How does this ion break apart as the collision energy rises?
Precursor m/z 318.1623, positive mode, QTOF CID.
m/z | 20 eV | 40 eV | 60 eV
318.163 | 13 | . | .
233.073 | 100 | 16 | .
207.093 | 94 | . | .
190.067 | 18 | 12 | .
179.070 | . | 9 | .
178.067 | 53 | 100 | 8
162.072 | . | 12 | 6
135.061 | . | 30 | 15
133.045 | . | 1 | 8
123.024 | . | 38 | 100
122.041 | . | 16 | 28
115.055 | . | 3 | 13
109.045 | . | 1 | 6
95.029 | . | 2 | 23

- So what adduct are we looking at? [M+H]+
- Major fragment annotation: 233.073 C12H10FN2O2+, 207.093 C11H12FN2O+, 190.067 C11H9FNO+, 178.067 C10H9FNO+, 162.072 C10H9FN+, 95.029 C6H4F+
- Deduce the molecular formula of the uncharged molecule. C17H20FN3O2
- Can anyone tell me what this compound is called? 1-cyclopentyl-3-{2-[2-(4-fluorophenyl)-1,3-oxazol-4-yl]ethyl}urea
- Structure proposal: O=C(NCCc1coc(-c2ccc(F)cc2)n1)NC1CCCC1
